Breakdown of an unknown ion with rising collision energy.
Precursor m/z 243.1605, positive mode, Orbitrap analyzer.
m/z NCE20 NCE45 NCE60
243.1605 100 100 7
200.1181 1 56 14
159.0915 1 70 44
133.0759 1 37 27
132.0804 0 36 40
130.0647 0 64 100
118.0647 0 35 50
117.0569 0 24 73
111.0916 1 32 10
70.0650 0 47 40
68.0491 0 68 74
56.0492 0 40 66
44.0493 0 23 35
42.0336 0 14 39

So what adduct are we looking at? [M+H]+
Deduce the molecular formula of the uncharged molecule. C14H18N4
Report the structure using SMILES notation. Cc1cc(N2CCNCC2)n(-c2ccccc2)n1
